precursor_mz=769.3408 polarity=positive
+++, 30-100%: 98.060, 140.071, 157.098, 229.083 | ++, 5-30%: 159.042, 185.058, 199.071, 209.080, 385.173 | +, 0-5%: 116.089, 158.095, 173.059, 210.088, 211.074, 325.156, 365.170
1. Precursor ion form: [2M+H]+
2. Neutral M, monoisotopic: 384.1661
3. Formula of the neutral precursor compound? C19H23F3N2O3
4. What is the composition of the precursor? C38H47F6N4O6+
5. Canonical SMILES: FC(F)(F)c1cccc(C2(NC(=O)CC3CCCC(=O)N3)CCOCC2)c1
6. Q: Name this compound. 2-(6-oxopiperidin-2-yl)-N-{4-[3-(trifluoromethyl)phenyl]oxan-4-yl}acetamide
7. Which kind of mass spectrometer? Bruker timsTOF Pro 2
8. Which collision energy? 60 eV
9. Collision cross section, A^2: 252.1
